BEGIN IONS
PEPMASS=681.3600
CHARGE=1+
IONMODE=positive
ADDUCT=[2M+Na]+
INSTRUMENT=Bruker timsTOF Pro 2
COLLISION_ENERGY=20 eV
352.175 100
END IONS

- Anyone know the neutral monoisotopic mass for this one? 329.1852
- Neutral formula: C17H23N5O2
